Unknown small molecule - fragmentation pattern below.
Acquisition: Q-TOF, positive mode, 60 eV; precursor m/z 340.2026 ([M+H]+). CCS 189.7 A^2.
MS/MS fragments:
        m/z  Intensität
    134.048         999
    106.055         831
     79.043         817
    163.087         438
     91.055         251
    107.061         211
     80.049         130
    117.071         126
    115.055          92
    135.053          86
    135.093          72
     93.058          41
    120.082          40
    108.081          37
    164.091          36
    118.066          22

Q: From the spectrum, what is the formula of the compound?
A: C20H25N3O2
Q: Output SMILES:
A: CCC(NC(=O)N1CCOC(Cc2ccccc2)C1)c1ccncc1
